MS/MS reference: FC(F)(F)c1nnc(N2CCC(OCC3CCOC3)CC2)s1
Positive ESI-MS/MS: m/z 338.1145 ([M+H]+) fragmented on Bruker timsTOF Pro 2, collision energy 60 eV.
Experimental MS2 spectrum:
71.990|2% 96.006|4% 107.972|5%
113.017|2% 123.017|6% 152.973|25%(C3F3N2S+)
182.000|100%(C4H3F3N3S+) 208.016|19%(C6H5F3N3S+)
CCS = 164.6
